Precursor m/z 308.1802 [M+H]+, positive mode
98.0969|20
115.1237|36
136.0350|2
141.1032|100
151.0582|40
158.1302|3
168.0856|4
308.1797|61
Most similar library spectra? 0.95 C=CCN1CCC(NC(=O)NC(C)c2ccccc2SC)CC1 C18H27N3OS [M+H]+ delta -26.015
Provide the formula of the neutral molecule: C16H25N3OS
Proposed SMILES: CSc1ccccc1C(C)NC(=O)NC1CCN(C)CC1
Instrument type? Bruker timsTOF Pro 2
Which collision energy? 20 eV
Collision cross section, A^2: 173.0
